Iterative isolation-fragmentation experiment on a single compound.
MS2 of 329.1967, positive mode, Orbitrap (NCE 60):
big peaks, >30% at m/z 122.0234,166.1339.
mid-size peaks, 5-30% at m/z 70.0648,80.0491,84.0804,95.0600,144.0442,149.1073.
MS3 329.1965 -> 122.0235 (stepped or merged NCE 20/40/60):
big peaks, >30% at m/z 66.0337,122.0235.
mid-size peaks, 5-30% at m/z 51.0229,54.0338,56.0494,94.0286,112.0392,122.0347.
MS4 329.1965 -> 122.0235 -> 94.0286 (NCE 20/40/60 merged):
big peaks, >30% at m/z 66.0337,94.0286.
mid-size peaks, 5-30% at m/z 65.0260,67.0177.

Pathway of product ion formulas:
C18H25N4O2+ -(C12H21N3)-> C6H4NO2+ -(CO)-> C5H4NO+
Q: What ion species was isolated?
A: [M+H]+
Q: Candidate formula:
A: C18H24N4O2
Q: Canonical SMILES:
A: CC(C)Oc1ccc(C(=O)N2CCCC(c3cnn(C)c3)C2)cn1
